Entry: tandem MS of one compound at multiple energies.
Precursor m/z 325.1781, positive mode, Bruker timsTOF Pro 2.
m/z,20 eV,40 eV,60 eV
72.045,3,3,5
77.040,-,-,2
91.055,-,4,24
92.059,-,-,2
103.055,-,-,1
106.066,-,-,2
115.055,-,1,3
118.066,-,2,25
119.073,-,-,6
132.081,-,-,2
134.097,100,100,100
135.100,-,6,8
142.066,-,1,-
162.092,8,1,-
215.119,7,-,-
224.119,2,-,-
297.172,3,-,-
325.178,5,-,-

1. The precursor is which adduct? [M+H]+
2. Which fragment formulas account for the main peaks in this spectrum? 134.097 C9H12N+, 118.066 C8H8N+, 91.055 C7H7+
3. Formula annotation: C17H20N6O
4. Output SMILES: Cc1cnn(Cc2cn(C(C(=O)N(C)C)c3ccccc3)nn2)c1
5. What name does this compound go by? N,N-dimethyl-2-{4-[(4-methyl-1H-pyrazol-1-yl)methyl]-1H-1,2,3-triazol-1-yl}-2-phenylacetamide
